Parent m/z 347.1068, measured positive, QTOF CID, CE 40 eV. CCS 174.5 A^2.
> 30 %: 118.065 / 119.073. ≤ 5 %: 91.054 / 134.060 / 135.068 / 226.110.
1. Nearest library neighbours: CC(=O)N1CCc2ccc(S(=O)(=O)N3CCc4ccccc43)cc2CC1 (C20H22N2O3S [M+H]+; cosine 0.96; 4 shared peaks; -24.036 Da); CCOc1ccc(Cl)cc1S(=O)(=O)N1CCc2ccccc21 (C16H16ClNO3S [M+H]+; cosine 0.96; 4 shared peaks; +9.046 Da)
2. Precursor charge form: [M+H]+
3. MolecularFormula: C17H18N2O4S
4. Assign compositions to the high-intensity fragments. 119.073 C8H9N+, 118.065 C8H8N+, 91.054 C7H7+
5. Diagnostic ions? 91.054 = benzyl/tropylium
6. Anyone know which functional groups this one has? amide; methoxy; aniline nitrogen; sulfonamide; benzene ring
7. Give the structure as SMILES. C(C)(=O)Nc1ccc(S(=O)(=O)N2CCc3ccccc32)cc1OC
